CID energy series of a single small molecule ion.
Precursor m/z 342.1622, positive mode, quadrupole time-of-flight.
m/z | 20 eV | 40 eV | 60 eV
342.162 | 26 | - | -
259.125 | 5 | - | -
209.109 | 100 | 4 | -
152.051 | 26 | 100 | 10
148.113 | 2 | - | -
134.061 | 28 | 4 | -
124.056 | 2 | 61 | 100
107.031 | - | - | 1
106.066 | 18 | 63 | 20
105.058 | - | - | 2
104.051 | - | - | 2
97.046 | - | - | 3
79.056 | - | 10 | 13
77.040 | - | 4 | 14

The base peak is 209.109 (C11H14FN2O+) when the collision energy is low and 124.056 (C7H7FN+) when it is high.
1. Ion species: [M+H]+
2. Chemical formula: C19H20FN3O2
3. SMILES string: c1(F)cc(C(N)=O)ccc1CN(C(=O)c1[nH]ccc1C1CC1)C1CC1
